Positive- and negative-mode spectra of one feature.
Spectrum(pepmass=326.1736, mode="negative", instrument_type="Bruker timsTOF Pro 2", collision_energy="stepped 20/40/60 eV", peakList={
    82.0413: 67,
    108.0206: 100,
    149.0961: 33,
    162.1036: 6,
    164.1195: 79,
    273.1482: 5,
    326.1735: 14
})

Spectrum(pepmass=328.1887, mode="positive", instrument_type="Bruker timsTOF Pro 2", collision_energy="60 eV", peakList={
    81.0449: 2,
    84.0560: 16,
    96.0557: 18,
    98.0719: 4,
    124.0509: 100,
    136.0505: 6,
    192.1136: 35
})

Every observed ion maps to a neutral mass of 327.1809 from 326.1736 as [M-H]-, 327.1814 from 328.1887 as [M+H]+.
FORMULA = C16H21N7O
FRAGMENTS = from the [M+H]+ precursor, 192.1136 C10H14N3O+; 136.0505 C6H6N3O+; 124.0509 C5H6N3O+; 96.0557 C4H6N3+; 84.0560 C3H6N3+
SMILES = Cn1nc(C2CCCC2)cc1NC(=O)Nc1ccn(CCC#N)n1
